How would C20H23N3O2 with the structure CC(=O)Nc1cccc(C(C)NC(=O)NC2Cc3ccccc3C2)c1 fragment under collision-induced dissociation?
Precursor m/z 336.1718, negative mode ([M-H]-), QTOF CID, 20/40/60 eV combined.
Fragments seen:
336.1718 100 C20H22N3O2-
294.1608 9 C18H20N3O-
220.1090 61 C11H14N3O2-
203.0836 60 C11H11N2O2-
178.0989 26 C9H12N3O-
177.1032 62 C10H13N2O-
160.0766 57 C10H10NO-
135.0934 40 C8H11N2-
134.0600 3 C8H8NO-
119.0602 3
118.0667 21 C8H8N-
92.0518 8 C6H6N-
CCS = 182.5
